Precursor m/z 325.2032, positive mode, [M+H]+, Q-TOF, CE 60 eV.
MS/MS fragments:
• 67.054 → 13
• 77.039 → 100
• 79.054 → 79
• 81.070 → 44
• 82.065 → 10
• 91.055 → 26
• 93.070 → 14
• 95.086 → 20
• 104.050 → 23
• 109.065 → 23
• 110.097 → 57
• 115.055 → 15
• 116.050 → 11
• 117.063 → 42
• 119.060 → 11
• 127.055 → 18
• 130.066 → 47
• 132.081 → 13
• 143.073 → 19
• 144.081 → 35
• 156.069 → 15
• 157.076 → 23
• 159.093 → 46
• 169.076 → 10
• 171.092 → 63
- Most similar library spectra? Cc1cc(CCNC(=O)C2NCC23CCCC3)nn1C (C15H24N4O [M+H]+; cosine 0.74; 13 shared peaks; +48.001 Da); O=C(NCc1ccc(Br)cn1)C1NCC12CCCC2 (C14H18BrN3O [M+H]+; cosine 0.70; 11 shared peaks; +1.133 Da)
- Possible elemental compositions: C19H24N4O (+2.8 ppm), C19H32S2 (+4.3 ppm), C11H28N6O3S (+4.8 ppm); 23 CHNOPSFCl formulas within 10 ppm
- Molecular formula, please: C19H24N4O
- Assign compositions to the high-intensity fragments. 171.092 C11H11N2+; 159.093 C10H11N2+; 110.097 C7H12N+; 79.054 C6H7+; 77.039 C6H5+
- Connectivity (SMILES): C(=O)(NCCc1ccnn1-c1ccccc1)C1NCC12CCCC2
